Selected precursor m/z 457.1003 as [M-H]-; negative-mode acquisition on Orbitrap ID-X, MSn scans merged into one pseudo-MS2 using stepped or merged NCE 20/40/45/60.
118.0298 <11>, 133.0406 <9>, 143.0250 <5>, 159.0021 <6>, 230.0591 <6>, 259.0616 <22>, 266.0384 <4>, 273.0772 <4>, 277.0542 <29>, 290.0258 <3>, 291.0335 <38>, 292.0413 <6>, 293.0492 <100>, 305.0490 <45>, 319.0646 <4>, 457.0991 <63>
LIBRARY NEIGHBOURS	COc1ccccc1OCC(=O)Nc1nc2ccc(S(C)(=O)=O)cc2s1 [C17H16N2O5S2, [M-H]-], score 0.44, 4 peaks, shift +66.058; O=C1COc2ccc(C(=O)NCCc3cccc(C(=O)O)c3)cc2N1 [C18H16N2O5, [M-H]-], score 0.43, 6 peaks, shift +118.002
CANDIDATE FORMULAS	C21H22N4O4S2 (-1.5 ppm), C14H19F5N8S2 (-4.0 ppm), C13H22Cl2F2N10S (-4.1 ppm); 187 CHNOPSFCl formulas within 5 ppm
FORMULA	C21H22N4O4S2
PRECURSOR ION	C21H21N4O4S2-
FRAGMENTS	319.0646 C17H11N4OS-; 305.0490 C16H9N4OS-; 293.0492 C15H9N4OS-; 291.0335 C15H7N4OS-
RDBE	13
CLASS	Organoheterocyclic compounds > Diazanaphthalenes > Benzodiazines
GROUPS	sulfone, alcohol, aniline nitrogen, benzene ring, thiazole, pyrimidine
NAME	RIP2 kinase inhibitor 1
SMILES	CC(C)(C)S(=O)(=O)c1cc2c(Nc3ccc4scnc4c3)ncnc2cc1OCCO
